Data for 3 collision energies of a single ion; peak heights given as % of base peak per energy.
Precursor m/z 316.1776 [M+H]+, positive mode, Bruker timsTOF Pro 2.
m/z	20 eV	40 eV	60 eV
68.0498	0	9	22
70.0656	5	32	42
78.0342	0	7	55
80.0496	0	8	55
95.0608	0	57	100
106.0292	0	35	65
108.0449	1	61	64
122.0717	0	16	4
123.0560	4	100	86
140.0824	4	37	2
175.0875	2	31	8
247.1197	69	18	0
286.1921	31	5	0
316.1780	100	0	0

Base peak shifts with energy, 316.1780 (C16H22N5O2+) first, then 95.0608 (C5H7N2+) at the top of the ramp.
formula	C16H21N5O2
smiles	Cc1cnn(CC(=O)NCc2ccncc2OC2CCNC2)c1
